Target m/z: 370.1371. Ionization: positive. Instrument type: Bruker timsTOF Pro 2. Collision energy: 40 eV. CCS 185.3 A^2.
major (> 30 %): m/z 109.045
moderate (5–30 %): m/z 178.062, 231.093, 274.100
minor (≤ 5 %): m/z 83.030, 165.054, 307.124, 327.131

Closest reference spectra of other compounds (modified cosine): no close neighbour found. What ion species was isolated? [M+H]+. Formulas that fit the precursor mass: C8H20F4N7O3P (-0.8 ppm), C20H17F2N3O2 (+2.5 ppm), C11H23ClF3N3O5 (+5.4 ppm); 96 CHNOPSFCl formulas within 10 ppm. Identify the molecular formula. C20H17F2N3O2. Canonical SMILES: CN1C(=O)NC(c2ccc(F)cc2)C2=C1CN(Cc1ccc(F)cc1)C2=O.
